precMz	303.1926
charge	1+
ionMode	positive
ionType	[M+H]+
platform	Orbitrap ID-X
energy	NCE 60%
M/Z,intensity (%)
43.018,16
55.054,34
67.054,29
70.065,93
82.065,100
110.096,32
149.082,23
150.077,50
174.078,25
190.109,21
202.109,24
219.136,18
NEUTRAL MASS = 302.1855
FORMULA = C15H22N6O
SMILES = Cc1nnc2c(NC3CCN(C4CCOCC4)C3)nccn12
